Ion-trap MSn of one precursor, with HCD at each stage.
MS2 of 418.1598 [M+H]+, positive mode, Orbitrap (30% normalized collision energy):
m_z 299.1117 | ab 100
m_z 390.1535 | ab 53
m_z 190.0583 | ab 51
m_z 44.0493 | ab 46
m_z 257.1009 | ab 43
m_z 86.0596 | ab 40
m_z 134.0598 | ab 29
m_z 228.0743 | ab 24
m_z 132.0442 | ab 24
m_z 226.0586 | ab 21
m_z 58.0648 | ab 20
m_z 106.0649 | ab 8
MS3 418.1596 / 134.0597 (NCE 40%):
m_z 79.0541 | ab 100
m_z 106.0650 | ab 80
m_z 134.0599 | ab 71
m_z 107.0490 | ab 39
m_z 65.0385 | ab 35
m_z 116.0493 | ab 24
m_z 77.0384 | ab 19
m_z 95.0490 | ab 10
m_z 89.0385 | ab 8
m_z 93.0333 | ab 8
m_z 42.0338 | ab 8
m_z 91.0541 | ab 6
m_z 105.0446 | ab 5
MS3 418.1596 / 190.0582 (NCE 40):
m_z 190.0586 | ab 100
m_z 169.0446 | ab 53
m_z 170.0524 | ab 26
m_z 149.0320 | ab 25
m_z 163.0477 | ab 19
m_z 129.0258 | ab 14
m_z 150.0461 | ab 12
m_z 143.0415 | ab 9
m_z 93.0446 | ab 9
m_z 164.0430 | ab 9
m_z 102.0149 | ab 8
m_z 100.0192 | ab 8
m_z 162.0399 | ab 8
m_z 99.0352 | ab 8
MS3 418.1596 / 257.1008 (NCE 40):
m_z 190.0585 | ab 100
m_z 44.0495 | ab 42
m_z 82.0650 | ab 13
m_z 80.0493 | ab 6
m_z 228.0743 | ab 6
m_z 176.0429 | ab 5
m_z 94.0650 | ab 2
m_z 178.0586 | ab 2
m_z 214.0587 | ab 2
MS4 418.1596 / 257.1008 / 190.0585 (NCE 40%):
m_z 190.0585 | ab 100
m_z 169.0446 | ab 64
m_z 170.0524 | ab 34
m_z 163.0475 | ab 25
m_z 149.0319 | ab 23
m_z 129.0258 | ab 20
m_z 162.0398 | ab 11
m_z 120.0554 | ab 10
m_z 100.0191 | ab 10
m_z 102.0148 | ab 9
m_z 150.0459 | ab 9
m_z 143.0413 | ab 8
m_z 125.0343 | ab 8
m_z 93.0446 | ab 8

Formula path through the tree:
C19H19F3N7O+, minus C11H11F3N6 gives C8H8NO+
C19H19F3N7O+, minus C12H12N4O gives C7H7F3N3+
C19H19F3N7O+, minus C8H7N3O gives C11H12F3N4+, minus C4H5N gives C7H7F3N3+
Formula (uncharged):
C19H18F3N7O
Structure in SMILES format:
O=C(Cn1nnc2ccccc21)N1CC2CN(c3nccc(C(F)(F)F)n3)CC2C1
